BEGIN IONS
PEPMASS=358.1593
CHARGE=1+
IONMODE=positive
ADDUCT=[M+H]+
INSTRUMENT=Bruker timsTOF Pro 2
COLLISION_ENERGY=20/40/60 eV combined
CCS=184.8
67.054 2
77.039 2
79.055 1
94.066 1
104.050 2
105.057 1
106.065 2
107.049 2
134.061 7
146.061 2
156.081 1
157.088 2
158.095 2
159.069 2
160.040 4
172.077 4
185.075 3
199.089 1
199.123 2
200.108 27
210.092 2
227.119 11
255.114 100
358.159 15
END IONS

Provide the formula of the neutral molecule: C19H23N3O2S
Best-matching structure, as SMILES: C(=O)(c1cccc(NC(=O)C2(C#N)CCCC2)c1C)N1CCSCC1
Compound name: 1-cyano-N-[2-methyl-3-(thiomorpholine-4-carbonyl)phenyl]cyclopentane-1-carboxamide
